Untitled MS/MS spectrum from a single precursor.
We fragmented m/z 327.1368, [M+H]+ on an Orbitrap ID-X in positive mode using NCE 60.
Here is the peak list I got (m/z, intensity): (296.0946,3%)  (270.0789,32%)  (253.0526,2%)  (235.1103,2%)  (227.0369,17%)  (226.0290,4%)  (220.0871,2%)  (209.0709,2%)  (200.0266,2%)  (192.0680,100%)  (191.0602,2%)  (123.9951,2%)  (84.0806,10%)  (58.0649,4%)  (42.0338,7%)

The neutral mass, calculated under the [M+H]+ assumption, is 327.1368 - 1.0073 = 326.1295 Da.
Exam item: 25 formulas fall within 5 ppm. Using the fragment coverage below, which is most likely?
C10H20ClF5N4 -0.4 ppm, 87%
C18H19ClN4 -0.9 ppm, 98%
C13H16F2N6O2 -2.3 ppm, 98%
Coverage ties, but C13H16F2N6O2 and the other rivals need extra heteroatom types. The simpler C18H19ClN4 is right (-0.9 ppm; RDBE 11).
MS2 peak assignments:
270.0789 C15H13ClN3+, loss of C3H7N
227.0369 C13H8ClN2+, loss of C5H12N2
192.0680 C13H8N2+, loss of C5H12ClN2
84.0806 C5H10N+, loss of C13H10ClN3
42.0338 C2H4N+, loss of C16H16ClN3
The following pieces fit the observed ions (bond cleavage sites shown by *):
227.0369 *C1=Nc2cc(Cl)ccc2Nc2ccccc21
192.0680 *C1=Nc2cc(*)ccc2Nc2ccccc21
84.0806 *CCN(C)CC*
The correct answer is clozapine, C18H19ClN4, SMILES C1CN(C2=Nc3cc(Cl)ccc3Nc3ccccc32)CCN1C.
Which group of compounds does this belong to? Organoheterocyclic compounds > Benzodiazepines > Dibenzodiazepines
